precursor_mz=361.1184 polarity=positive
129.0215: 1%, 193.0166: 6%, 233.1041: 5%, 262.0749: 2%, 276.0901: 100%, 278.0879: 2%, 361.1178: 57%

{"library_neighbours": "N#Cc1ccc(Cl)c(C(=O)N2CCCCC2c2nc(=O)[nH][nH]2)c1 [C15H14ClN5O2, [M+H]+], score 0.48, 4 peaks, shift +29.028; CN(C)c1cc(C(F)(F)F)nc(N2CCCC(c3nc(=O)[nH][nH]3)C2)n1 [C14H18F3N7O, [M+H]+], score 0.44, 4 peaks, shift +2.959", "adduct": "[M+H]+", "candidate_formulas": "C16H17ClN6O2 (+2.7 ppm), C12H23Cl2FN4O3 (-5.6 ppm), C10H22ClFN6O3S (-9.8 ppm); 110 CHNOPSFCl formulas within 10 ppm", "formula": "C16H17ClN6O2", "smiles": "O=c1nc(C2CCCCN2Cc2cc(=O)n3cc(Cl)ccc3n2)[nH][nH]1", "name": "5-[1-({7-chloro-4-oxo-4H-pyrido[1,2-a]pyrimidin-2-yl}methyl)piperidin-2-yl]-2,3-dihydro-1H-1,2,4-triazol-3-one", "instrument": "Bruker timsTOF Pro 2", "collision_energy": "20 eV", "ccs": "184.0"}
